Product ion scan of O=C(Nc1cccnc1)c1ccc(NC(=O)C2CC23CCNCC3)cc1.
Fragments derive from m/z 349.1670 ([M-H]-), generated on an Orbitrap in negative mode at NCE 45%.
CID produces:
92.050 53 C6H6N-
93.045 14 C5H5N2-
119.025 5 C6H3N2O-
136.076 2 C8H10NO-
212.082 100 C12H10N3O-
229.134 2 C14H17N2O-
349.167 9 C20H21N4O2-
